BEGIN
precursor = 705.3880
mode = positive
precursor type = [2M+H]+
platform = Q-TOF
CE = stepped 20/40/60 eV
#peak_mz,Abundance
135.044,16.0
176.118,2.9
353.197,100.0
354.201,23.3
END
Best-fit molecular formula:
C20H24N4O2
Precursor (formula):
C40H49N8O4+
Canonical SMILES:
O=C(c1ccc(CO)cc1)N1CC(c2nc(C3CC3)n[nH]2)C(C2CC2)C1
